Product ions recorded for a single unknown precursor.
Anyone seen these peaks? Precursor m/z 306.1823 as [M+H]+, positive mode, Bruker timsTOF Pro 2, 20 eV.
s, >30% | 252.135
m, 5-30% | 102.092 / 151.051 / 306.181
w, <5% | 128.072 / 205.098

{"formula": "C16H23N3O3", "smiles": "CC1CN(C(=O)NCc2ccnc(OCC3CC3)c2)CCO1"}
